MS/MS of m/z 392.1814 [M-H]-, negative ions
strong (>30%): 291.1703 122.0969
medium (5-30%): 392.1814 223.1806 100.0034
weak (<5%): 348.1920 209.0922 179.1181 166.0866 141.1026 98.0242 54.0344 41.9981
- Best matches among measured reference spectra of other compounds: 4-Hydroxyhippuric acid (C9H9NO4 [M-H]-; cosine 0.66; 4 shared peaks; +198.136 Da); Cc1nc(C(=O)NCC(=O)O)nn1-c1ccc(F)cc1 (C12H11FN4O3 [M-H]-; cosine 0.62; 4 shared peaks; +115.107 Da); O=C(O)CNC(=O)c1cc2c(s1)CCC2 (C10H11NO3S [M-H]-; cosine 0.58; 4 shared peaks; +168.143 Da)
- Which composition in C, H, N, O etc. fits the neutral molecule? C19H27N3O6
- Fragment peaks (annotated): 348.1920 C18H26N3O4-, 291.1703 C16H23N2O3-, 223.1806 C13H23N2O-, 209.0922 C10H13N2O3-, 179.1181 C10H15N2O-, 122.0969 C8H12N-, 100.0034 C3H2NO3-, 54.0344 C3H4N-
- Determine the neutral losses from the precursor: CO2 (carbon dioxide) to 348.1920
- Chemical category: Organic acids and derivatives > Carboxylic acids and derivatives > Amino acids, peptides, and analogues
- SMILES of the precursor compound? N1(C2CCCCC2)C(=O)C(C(=O)NCC(=O)O)C(=O)N(C2CCCCC2)C1=O
- Record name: Daprodustat
- Instrument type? Orbitrap ID-X
- Energy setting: stepped or merged NCE 20/30/60
